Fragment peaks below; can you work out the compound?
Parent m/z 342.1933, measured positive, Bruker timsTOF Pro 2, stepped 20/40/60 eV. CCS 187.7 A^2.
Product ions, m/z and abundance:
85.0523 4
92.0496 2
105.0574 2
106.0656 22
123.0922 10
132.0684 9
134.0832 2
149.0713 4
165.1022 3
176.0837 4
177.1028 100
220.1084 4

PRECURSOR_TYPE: [M+H]+. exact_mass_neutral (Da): 341.1852. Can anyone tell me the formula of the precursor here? C18H24N5O2+. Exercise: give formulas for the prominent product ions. 220.1084 C11H14N3O2+, 177.1028 C10H13N2O+, 176.0837 C9H10N3O+, 165.1022 C9H13N2O+, 149.0713 C8H9N2O+, 132.0684 C8H8N2+, 123.0922 C7H11N2+, 106.0656 C7H8N+. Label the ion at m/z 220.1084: C11H14N3O2+. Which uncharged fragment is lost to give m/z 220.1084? C7H10N2. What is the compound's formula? C18H23N5O2. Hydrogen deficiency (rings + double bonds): 10. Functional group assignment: aniline nitrogen, urea, pyridine, morpholine. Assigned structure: CC(NC(=O)NCc1ccc(N2CCOCC2)nc1)c1ccccn1.
